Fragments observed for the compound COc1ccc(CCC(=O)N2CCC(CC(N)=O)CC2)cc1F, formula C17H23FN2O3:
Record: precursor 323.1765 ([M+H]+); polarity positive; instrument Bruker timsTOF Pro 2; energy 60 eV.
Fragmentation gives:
tall (> 30 %): [139.056 [C8H8FO+] / 82.066 [C5H8N+]]
medium (5–30 %): [126.092 [C7H12NO+] / 77.039 [C6H5+] / 105.034 [C7H5O+] / 83.050 [C5H7O+] / 96.038 [C6H5F+]]
short (≤ 5 %): [109.045 [C7H6F+] / 138.049 [C8H7FO+] / 80.050 / 84.081 [C5H10N+] / 95.030 [C6H4F+] / 124.033 [C7H5FO+] / 98.096 [C6H12N+]]
